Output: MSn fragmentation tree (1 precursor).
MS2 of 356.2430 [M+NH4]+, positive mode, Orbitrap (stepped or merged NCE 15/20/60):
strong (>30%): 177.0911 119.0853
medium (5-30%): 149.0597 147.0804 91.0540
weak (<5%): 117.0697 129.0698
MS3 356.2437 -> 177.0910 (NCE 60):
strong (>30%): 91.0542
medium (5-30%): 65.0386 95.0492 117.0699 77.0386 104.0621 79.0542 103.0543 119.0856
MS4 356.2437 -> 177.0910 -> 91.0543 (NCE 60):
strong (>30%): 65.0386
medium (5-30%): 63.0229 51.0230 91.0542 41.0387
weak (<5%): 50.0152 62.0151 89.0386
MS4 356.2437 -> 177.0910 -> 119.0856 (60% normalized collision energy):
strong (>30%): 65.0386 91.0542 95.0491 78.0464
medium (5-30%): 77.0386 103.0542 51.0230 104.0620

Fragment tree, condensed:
C19H34NO5+ -(C8H21NO3)-> C11H13O2+ -(C4H6O2)-> C7H7+
C19H34NO5+ -(C8H21NO3)-> C11H13O2+ -(C2H2O2)-> C9H11+
Empirical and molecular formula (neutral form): C19H30O5
Molecular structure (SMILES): CCCCOCCOCCOCc1cc2c(cc1CCC)OCO2
Assigned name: Piperonyl butoxide
